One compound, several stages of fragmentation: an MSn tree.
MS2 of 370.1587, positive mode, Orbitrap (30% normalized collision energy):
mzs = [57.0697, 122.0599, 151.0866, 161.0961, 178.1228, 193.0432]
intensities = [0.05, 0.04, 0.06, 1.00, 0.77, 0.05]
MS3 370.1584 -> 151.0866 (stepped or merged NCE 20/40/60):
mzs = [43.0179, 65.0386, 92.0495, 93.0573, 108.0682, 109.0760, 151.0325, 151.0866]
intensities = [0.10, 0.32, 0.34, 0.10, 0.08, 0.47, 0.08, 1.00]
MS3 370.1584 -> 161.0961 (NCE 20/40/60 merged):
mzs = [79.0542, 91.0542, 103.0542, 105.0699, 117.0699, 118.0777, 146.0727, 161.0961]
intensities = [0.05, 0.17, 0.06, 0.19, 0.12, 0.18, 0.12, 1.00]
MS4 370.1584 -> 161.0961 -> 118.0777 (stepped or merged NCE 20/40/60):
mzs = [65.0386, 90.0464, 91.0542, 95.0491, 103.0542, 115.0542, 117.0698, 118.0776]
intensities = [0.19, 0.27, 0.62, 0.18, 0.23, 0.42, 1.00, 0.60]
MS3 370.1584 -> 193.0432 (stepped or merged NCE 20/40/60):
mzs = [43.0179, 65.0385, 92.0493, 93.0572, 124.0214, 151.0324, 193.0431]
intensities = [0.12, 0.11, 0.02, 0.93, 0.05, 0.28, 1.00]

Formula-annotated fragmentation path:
C20H24N3O2S+ -(C12H13NOS)-> C8H11N2O+
C20H24N3O2S+ -(C9H11N3OS)-> C11H13O+ -(C2H3O)-> C9H10+
C20H24N3O2S+ -(C11H15NO)-> C9H9N2OS+
adduct: [M+H]+
formula: C20H23N3O2S
smiles: c1cc(C(=O)NC(=S)Nc2ccc(NC(C)=O)cc2)ccc1C(C)(C)C
name: Tenovin-1
